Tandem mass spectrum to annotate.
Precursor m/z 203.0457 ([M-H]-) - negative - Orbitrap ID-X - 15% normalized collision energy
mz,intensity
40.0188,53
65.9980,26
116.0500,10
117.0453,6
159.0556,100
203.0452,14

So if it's [M-H]-, the molecule itself is 203.0457 + 1.0073 = 204.0530 Da.
6 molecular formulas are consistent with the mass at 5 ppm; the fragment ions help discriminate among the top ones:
C8H10F2N2S -1.5 ppm, 35%
C5H9ClN6O +1.7 ppm, 41%
C10H8N2O3 -2.5 ppm, 100%
Evidence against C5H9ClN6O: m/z 159.0556 is matched only by C9H7N2O- from C10H8N2O3.
Record: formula C10H8N2O3; mass accuracy -2.5 ppm; RDBE 8; chosen by fragment support.
Explained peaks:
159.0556 C9H7N2O-, loss of carbon dioxide (CO2)
65.9980 C3NO-, loss of C7H7NO2
Substructure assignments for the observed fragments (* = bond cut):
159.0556 *c1cc(=O)n(-c2ccccc2)[nH]1
Output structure O=C(O)c1cc(=O)n(-c2ccccc2)[nH]1, formula C10H8N2O3.
